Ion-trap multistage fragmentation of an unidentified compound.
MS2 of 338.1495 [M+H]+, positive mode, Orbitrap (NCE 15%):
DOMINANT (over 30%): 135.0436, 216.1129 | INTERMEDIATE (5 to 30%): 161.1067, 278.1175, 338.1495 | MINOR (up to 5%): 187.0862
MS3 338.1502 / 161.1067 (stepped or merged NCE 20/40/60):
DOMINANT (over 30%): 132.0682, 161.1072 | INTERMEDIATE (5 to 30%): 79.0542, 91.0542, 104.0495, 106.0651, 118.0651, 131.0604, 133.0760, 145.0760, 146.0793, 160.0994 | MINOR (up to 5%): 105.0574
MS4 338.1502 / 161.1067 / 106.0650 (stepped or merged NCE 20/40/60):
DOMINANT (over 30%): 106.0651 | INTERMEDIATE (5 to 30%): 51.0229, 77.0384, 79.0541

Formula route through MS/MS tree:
C19H20N3O3+, minus C9H7NO3 gives C10H13N2+, minus C3H5N gives C7H8N+
From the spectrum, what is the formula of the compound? C19H19N3O3
What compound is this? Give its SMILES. CCn1cc(NC(=O)NCc2ccc3c(c2)OCO3)c2ccccc21
